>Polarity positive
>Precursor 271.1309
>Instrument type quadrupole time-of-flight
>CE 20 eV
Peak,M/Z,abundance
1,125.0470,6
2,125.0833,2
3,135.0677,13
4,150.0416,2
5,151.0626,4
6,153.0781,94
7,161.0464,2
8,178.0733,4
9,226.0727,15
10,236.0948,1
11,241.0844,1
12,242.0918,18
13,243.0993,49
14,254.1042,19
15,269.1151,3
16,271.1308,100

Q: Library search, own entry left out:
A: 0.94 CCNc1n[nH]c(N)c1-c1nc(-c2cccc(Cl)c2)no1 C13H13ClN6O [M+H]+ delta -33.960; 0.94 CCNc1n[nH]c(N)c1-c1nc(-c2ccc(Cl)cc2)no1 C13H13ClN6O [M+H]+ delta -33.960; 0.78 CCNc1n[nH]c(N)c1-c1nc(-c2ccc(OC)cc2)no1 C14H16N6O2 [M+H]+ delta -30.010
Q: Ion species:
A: [M+H]+
Q: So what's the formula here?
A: C13H14N6O
Q: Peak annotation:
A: 254.1042 C13H12N5O+, 243.0993 C11H11N6O+, 242.0918 C11H10N6O+
Q: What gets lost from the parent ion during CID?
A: H3N (ammonia) to 254.1042, C2H4 (ethylene) to 243.0993
Q: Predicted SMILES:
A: CCNc1n[nH]c(N)c1-c1nc(-c2ccccc2)no1
